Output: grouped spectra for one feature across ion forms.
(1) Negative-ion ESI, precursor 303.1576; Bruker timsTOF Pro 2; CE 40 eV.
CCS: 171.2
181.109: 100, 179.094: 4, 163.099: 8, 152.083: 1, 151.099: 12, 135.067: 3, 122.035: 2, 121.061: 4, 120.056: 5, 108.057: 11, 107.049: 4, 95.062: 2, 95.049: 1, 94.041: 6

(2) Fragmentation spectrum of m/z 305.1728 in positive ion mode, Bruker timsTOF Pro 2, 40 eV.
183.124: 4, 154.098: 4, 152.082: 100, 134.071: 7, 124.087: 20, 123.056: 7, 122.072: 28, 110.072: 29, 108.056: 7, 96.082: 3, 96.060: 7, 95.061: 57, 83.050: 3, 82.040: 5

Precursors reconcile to 304.1649 from 303.1576 as [M-H]-; 304.1655 from 305.1728 as [M+H]+.
From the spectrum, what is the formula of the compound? C14H20N6O2
Can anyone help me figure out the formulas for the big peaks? from the [M+H]+ precursor, 152.082 C7H10N3O+, 124.087 C6H10N3+, 122.072 C6H8N3+, 110.072 C5H8N3+, 95.061 C5H7N2+
Which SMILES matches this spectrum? Cc1ccnn1CC(=O)N(C)CC1OCCC1c1ncn[nH]1
